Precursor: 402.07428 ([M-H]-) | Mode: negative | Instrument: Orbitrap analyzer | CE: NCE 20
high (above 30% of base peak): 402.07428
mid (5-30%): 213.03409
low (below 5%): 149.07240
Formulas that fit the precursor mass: C16H16F3N3O4S (+0.5 ppm), C11H11F2N9O6 (+3.8 ppm), C16H19FNO8P (-4.2 ppm), C16H19ClF5NOS (+4.8 ppm); 101 CHNOPSFCl formulas within 5 ppm
Q: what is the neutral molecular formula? C16H16F3N3O4S
Which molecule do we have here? 1-OXO-N-{[4-(TRIFLUOROMETHOXY)PHENYL]METHYL}-1H,2H,3H,4H,5H-PYRROLO[1,2-A][1,4]DIAZEPINE-8-SULFONAMIDE
Structural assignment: O=C1NCCCn2cc(S(=O)(=O)NCc3ccc(OC(F)(F)F)cc3)cc21
